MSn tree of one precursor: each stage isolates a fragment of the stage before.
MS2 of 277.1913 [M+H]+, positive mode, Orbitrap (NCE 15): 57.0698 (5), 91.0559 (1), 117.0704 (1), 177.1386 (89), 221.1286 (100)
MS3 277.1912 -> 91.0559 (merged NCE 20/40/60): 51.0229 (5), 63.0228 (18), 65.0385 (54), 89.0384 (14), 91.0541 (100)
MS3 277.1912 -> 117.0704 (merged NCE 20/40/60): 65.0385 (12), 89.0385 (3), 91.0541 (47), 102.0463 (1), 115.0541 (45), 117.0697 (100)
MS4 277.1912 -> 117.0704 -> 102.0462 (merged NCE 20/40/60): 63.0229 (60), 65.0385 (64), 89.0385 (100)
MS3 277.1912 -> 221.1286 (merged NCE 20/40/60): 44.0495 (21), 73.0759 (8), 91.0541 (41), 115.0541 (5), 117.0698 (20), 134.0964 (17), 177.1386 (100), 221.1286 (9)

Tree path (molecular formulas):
C16H25N2O2+ -(C7H16N2O2)-> C9H9+ -(CH3)-> C8H6+
C16H25N2O2+ -(C4H8)-> C12H17N2O2+
Q: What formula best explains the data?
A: C16H24N2O2
Q: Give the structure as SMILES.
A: CC(C)(C)OC(=O)N1CCNC(Cc2ccccc2)C1
Q: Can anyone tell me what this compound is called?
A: 1-BOC-3-BENZYLPIPERAZINE
